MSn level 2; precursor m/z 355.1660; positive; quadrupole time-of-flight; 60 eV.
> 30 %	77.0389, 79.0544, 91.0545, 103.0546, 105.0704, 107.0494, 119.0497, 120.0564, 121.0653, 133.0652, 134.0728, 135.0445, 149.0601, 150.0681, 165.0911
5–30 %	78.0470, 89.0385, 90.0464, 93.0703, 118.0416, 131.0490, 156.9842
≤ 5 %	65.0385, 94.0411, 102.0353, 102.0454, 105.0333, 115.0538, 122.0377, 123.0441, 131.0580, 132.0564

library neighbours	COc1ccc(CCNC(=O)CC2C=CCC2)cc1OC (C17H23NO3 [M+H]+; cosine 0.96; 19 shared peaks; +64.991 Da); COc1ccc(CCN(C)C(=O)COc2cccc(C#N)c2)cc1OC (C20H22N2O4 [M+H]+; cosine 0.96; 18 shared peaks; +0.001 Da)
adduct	[M+H]+
formula	C20H22N2O4
fragments	150.0681 C9H10O2+, 135.0445 C8H7O2+, 134.0728 C9H10O+, 119.0497 C8H7O+, 107.0494 C7H7O+, 103.0546 C8H7+, 91.0545 C7H7+, 77.0389 C6H5+
smiles	c1(OC)cc(CCN(C)C(=O)COc2ccc(C#N)cc2)ccc1OC
